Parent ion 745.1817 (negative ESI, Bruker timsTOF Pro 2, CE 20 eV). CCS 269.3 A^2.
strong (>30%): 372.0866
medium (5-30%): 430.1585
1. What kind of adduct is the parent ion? [2M-H]-
2. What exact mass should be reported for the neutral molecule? 373.0950
3. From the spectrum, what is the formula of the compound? C22H15NO5
4. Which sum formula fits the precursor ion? C44H29N2O10-
